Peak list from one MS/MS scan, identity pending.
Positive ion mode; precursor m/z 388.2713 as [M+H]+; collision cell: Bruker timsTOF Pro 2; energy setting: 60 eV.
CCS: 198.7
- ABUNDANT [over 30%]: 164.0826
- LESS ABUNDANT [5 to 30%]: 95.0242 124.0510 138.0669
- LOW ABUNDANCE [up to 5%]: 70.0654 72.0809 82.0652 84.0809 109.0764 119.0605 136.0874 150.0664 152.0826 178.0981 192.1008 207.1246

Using [M+H]+, the arithmetic 388.2713 - 1.0073 gives 387.2640 Da for M.
20 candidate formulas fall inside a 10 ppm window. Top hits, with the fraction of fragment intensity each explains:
C18H34FN5O3 -1.4 ppm, 95%
C21H33N5O2 +1.5 ppm, 100%
C16H34ClN9 +3.8 ppm, 99%
C19H32F3N5 +7.9 ppm, 100%
Both C21H33N5O2 and C19H32F3N5 annotate the same product ions, yet the formula is C21H33N5O2 (+1.5 ppm, RDBE 8).
Candidate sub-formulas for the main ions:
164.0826 C8H10N3O+, loss of C13H24N2O
152.0826 C7H10N3O+, loss of C14H24N2O
138.0669 C6H8N3O+, loss of C15H26N2O
124.0510 C5H6N3O+, loss of C16H28N2O
95.0242 C4H3N2O+, loss of C17H31N3O
Q: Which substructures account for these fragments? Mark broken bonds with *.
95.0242 *Oc1cncc(*)n1
Solution: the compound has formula C21H33N5O2 and SMILES C(C(=O)N1CCCC1)N1CCCN(c2cncc(OCC3CCCC3)n2)CC1.
